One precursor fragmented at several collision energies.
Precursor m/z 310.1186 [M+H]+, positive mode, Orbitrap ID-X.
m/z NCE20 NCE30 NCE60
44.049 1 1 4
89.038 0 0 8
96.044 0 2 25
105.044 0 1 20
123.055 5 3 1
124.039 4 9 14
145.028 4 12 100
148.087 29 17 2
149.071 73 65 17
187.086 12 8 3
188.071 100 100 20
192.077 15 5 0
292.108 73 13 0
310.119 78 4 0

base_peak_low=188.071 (C11H10NO2+); base_peak_high=145.028 (C9H5O2+)
For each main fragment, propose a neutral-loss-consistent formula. 292.108 C17H14N3O2+, 192.077 C9H10N3O2+, 188.071 C11H10NO2+, 187.086 C11H11N2O+, 149.071 C8H9N2O+, 148.087 C8H10N3+, 145.028 C9H5O2+, 105.044 C6H5N2+. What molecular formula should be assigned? C17H15N3O3. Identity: N-{2-[(1-benzofuran-2-ylcarbonyl)amino]ethyl}-2-pyridinecarboxamide. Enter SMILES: O=C(NCCNC(=O)c1cc2ccccc2o1)c1ccccn1.
